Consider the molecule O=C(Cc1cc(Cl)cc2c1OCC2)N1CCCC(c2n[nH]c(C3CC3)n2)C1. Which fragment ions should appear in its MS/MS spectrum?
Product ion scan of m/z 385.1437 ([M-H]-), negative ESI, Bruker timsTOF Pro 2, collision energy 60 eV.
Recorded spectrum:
pk 121.0645 17 = C8H9O-, pk 122.0721 42 = C6H8N3-, pk 134.0717 13 = C7H8N3-, pk 147.0792 3, pk 148.0877 2 = C8H10N3-, pk 189.1144 8 = C10H13N4-, pk 191.1304 100 = C10H15N4-
Ion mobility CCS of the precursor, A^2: 189.8
